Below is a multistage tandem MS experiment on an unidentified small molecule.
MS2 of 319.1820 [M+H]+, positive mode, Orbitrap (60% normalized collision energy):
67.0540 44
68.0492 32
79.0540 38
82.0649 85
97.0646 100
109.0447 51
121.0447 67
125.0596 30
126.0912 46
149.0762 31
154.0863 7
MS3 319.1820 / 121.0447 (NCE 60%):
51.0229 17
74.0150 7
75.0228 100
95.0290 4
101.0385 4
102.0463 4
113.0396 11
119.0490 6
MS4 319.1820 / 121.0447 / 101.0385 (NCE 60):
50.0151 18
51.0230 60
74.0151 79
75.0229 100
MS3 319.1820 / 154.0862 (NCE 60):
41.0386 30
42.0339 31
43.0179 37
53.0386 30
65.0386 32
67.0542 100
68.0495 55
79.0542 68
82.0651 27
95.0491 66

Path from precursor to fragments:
C18H24FN2O2+, minus C10H18N2O2 gives C8H6F+, minus FH gives C8H5+
C18H24FN2O2+, minus C10H12FN gives C8H12NO2+
FORMULA: C18H23FN2O2
SMILES: O=C(NCC1(c2ccc(F)cc2)CC1)C12CNCC1CCOC2
